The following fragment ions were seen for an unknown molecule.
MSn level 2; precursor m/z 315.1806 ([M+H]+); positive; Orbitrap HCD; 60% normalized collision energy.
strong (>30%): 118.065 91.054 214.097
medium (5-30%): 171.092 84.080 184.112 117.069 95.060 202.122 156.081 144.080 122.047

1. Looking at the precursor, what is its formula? C17H23N4O2+
2. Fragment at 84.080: C5H10N+
3. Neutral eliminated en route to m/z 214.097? C5H11NO
4. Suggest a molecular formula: C17H22N4O2
5. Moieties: urea; benzene ring; pyrazole
6. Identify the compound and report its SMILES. Cc1nn(-c2ccccc2)c(C)c1NC(=O)NCC1CCCO1
